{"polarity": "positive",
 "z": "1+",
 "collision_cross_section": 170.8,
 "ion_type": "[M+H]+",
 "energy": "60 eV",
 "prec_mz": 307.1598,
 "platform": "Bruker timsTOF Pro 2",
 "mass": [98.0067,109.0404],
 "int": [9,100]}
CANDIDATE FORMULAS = C15H22N4OS (+3.6 ppm), C14H24ClFN2O2 (+4.9 ppm), C19H24ClF (-8.3 ppm), C12H18N8O2 (-9.0 ppm); 27 CHNOPSFCl formulas within 10 ppm
FORMULA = C15H22N4OS
FRAGMENTS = 109.0404 C5H5N2O+; 98.0067 C4H4NS+
SMILES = CCC(CC)n1nc(C(=O)N(C)Cc2cscn2)cc1C
